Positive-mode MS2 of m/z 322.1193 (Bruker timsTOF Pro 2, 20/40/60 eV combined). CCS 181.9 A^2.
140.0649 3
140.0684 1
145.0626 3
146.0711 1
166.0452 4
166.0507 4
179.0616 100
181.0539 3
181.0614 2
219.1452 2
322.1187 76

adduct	[M+Na]+
formula	C13H21N3O3S
fragments	179.0616 C7H12N2NaS+; 166.0452 C7H8N3S+
smiles	COC1COCC1NC(=O)Nc1ncc(C(C)(C)C)s1
name	rac-1-(5-tert-butyl-1,3-thiazol-2-yl)-3-[(3R,4R)-4-methoxyoxolan-3-yl]urea
